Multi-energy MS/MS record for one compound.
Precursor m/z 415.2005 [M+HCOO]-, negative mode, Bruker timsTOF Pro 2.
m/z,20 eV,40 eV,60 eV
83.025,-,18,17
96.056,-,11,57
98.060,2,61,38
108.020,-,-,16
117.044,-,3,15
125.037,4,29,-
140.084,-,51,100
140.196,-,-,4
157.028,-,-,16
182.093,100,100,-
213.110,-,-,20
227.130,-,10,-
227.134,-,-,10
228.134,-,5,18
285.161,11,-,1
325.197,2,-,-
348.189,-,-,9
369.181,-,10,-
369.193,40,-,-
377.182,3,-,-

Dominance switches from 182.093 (C8H12N3O2-) to 140.084 (C6H10N3O-) across the collision energy range.
{"formula": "C20H26N4O3", "smiles": "Cc1nnc(C2CN(C(=O)NC3CC(c4ccccc4C)C3)CC(C)O2)o1"}
